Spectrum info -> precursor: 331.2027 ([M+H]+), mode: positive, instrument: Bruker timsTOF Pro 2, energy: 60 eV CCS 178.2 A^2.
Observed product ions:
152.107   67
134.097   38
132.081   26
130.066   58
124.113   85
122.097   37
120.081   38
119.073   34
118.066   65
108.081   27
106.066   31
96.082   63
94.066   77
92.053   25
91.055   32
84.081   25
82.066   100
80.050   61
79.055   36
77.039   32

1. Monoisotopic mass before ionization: 330.1943
2. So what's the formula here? C19H26N2O3
3. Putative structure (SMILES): CCN(C(=O)C1CCN(C2CC2)CC1)c1ccccc1C(=O)OC
4. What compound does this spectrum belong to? methyl 2-(N-ethyl-1-cyclopropylpiperidine-4-amido)benzoate
